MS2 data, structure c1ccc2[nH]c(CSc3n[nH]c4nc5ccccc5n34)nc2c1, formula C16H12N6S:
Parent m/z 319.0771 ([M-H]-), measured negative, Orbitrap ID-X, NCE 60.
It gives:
m/z 57.975=1.00,188.015=0.30,189.023=0.10.
